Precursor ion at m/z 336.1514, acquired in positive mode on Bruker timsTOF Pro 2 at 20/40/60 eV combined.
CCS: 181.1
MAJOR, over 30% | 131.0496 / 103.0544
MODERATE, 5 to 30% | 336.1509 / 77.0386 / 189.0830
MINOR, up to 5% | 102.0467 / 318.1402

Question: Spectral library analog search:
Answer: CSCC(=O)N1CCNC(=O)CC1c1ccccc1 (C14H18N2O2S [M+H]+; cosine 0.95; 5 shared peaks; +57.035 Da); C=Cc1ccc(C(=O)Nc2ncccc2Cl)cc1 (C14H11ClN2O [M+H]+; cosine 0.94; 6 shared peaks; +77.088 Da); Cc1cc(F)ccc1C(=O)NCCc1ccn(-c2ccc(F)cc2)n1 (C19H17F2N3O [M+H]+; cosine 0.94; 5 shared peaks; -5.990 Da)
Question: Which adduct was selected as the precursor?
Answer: [M+H]+
Question: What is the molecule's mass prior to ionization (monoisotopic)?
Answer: 335.1434
Question: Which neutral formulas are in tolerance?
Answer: C20H18FN3O (+2.2 ppm), C10H16F3N9O (+3.4 ppm), C9H24ClF2N7S (-8.7 ppm); 45 CHNOPSFCl formulas within 10 ppm
Question: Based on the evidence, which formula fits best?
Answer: C20H18FN3O
Question: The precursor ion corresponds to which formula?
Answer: C20H19FN3O+
Question: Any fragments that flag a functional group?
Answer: 77.0386 = phenyl
Question: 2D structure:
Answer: C=Cc1ccc(C(=O)NCCc2ccn(-c3ccc(F)cc3)n2)cc1
